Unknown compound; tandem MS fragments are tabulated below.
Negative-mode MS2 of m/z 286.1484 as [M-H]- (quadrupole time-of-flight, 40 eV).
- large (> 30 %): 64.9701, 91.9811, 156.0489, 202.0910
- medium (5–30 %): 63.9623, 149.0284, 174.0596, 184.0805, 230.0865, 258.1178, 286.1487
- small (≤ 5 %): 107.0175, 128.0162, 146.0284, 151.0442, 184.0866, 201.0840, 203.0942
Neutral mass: 287.1555
PRECURSOR_FORMULA: C14H24NO3S-
Formula: C14H25NO3S
What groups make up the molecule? sulfonamide
Deduced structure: CC1OCCC1S(=O)(=O)NCC1(C2CCC2)CCC1
